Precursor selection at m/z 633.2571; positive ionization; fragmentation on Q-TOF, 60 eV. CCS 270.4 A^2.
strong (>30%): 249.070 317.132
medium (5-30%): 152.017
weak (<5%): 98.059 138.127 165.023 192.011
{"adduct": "[2M+H]+", "neutral_mass": "316.1245", "formula": "C17H20N2O2S", "fragments": "192.011 C9H6NO2S+, 152.017 C7H6NOS+", "name": "N-cyclopropyl-N-(1-cyclopropylethyl)-2-{7-oxo-4H,7H-thieno[3,2-b]pyridin-4-yl}acetamide", "smiles": "c1(=O)ccn(CC(=O)N(C2CC2)C(C)C2CC2)c2ccsc12"}
